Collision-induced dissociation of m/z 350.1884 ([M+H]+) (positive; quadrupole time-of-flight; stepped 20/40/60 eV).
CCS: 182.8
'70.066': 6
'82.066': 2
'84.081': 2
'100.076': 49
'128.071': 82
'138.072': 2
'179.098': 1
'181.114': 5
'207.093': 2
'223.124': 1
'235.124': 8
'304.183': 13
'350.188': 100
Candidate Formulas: C9H26F2N7O3P (+2.4 ppm), C18H24FN3O3 (+2.7 ppm), C18H24F5N (-5.1 ppm); 39 CHNOPSFCl formulas within 10 ppm
Formula: C18H24FN3O3
Neutral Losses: CH2O2 (formic acid (or H2O + CO)) to 304.183
Diagnostic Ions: 70.066 = pyrrolinium (proline/pyrrolidine immonium)
Smiles: O=C(O)C1CCCN1CCC(=O)N1CCN(c2ccc(F)cc2)CC1
